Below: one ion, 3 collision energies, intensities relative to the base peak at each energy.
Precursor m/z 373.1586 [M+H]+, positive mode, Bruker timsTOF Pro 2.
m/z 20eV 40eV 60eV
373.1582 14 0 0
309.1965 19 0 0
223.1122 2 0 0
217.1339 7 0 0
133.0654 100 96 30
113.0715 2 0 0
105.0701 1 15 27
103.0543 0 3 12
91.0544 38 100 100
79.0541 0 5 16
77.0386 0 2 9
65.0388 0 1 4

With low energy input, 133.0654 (C9H9O+) is the prominent product ion; with high energy input, 91.0544 (C7H7+) is.
formula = C20H24N2O3S
smiles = C(=O)(c1ccc(CC)cc1)N1CCN(S(=O)(=O)Cc2ccccc2)CC1
name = 1-(4-ethylbenzoyl)-4-phenylmethanesulfonylpiperazine
